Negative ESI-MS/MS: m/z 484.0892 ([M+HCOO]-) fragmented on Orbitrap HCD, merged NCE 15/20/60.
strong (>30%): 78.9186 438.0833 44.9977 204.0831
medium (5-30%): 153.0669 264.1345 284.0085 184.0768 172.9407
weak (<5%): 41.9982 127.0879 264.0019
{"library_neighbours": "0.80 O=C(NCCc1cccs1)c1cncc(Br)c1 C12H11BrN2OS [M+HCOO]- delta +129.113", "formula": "C19H23BrFN3O3", "fragments": "438.0833 C19H22BrFN3O3-, 264.1345 C13H18N3O3-, 204.0831 C12H11FNO-, 153.0669 C7H9N2O2-, 78.9186 Br-", "smiles": "O=C(c1ccc(Br)c(F)c1)N1CCCCC1C(=O)NC1C(=O)NCCC1C"}
